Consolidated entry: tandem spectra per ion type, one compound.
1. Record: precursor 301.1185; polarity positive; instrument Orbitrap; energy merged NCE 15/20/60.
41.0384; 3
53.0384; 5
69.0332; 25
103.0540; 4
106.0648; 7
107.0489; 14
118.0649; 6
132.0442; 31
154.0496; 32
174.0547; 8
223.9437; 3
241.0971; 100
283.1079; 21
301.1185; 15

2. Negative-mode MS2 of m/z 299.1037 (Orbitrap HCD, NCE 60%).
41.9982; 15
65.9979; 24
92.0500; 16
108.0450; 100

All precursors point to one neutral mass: 300.1112 from 301.1185 as [M+H]+, 300.1110 from 299.1037 as [M-H]-.
Formula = C16H16N2O4
Fragments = from the [M+H]+ precursor, 283.1079 C16H15N2O3+, 241.0971 C14H13N2O2+, 174.0547 C10H8NO2+, 132.0442 C8H6NO+, 106.0648 C7H8N+
Smiles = C1(c2cc(C(=O)Nc3ccc(CCC(=O)O)cc3)no2)CC1
